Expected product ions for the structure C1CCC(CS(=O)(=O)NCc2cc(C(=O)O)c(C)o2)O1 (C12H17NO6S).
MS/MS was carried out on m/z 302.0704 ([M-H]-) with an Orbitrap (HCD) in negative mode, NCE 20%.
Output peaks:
302.0702/0.454 C12H16NO6S-, 258.0802/0.080 C11H16NO4S-, 194.1182/0.065, 164.1076/0.028, 164.0382/1.000 C5H10NO3S-, 149.0273/0.215 C5H9O3S-, 137.0239/0.648 C7H5O3-, 110.0607/0.624 C6H8NO-, 93.0341/0.209 C6H5O-, 64.9698/0.043 HO2S-, 63.9620/0.071 O2S-
